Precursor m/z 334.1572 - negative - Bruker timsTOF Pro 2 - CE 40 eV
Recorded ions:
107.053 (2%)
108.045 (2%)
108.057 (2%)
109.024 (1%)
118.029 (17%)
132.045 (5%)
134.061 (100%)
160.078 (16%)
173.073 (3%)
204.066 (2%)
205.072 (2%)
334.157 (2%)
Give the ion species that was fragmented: [M-H]-. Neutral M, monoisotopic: 335.1634. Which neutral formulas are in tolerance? C17H22FN3O3 (-0.1 ppm), C9H24ClF2N7O2 (-1.0 ppm), C20H21N3O2 (+3.3 ppm), C14H23F2N3O4 (-3.5 ppm), C12H22F5N3O2 (+3.8 ppm); 35 CHNOPSFCl formulas within 10 ppm. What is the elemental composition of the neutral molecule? C20H21N3O2. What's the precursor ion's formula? C20H20N3O2-. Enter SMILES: Cn1cc(C(=O)N2CCN(c3ccccc3O)CC2)c2ccccc21.
